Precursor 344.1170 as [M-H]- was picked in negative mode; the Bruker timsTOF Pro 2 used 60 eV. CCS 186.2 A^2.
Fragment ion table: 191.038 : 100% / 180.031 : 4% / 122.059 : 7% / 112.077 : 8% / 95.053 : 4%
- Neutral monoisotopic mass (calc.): 345.1244
- Candidate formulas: C18H20ClN3O2 (-0.4 ppm), C12H25Cl2N3O4 (+6.0 ppm), C12H22ClF2N3O4 (-7.0 ppm); 63 CHNOPSFCl formulas within 10 ppm
- State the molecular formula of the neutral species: C18H20ClN3O2
- Give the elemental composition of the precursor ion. C18H19ClN3O2-
- Elucidated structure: CC(=O)N1CCC(C)(C(=O)Nc2cccc3c(Cl)c(C)cnc23)C1
